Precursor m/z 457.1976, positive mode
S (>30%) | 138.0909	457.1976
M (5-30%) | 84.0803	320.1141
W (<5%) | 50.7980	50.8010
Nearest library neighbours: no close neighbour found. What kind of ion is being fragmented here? [M+H]+. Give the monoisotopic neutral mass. 456.1910. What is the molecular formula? C25H24N6O3. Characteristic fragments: 84.0803 = tetrahydropyridinium (piperidine type). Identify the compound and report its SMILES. C=CC(=O)N1CCCC(n2c(=O)n(-c3ccc(Oc4ccccc4)cc3)c3c(N)ncnc32)C1. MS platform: Orbitrap ID-X. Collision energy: NCE 20.
